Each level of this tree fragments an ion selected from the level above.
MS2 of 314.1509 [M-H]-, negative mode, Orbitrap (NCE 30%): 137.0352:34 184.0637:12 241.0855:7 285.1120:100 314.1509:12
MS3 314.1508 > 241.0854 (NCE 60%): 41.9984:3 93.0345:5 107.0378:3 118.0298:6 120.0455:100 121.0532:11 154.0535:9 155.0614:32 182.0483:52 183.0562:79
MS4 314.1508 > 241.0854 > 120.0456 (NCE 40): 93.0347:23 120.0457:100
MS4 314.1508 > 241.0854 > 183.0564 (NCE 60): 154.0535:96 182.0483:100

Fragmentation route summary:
C17H20N3O3- -(C4H9O)-> C13H11N3O2- -(C6H5N2O)-> C7H6NO-
C17H20N3O3- -(C4H9O)-> C13H11N3O2- -(C2H4NO)-> C11H7N2O-
1. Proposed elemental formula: C17H21N3O3
2. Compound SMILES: CCOc1ccc(Nc2ncccc2C(=O)NCC(C)O)cc1
